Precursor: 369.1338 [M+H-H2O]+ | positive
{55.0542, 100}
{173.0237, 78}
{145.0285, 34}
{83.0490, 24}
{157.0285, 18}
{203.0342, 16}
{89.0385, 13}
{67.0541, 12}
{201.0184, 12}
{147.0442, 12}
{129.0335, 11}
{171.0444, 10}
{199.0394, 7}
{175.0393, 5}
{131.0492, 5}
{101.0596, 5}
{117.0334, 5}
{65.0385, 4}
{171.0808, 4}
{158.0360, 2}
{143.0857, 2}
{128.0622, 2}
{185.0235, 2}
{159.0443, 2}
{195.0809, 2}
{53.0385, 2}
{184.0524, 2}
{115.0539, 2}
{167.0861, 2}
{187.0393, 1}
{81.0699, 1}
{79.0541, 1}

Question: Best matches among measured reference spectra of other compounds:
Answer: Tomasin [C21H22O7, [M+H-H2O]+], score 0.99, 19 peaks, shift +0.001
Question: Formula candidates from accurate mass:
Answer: C12H24FN4O7P (+1.1 ppm), C21H22O7 (+1.4 ppm), C22H21ClF2N2 (+2.5 ppm), C16H23ClF4N2O2 (-3.4 ppm); 63 CHNOPSFCl formulas within 5 ppm
Question: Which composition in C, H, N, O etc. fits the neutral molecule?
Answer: C21H22O7
Question: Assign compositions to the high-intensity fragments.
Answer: 173.0237 C10H5O3+, 83.0490 C5H7O+, 55.0542 C4H7+
Question: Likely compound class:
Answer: Furanocoumarins
Question: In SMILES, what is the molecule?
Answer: CC=C(C)C(=O)OC(C)(C)C(O)COc1c2occc2cc2ccc(=O)oc12
Question: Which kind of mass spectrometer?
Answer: Orbitrap ID-X
Question: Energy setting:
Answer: 60% (normalized)
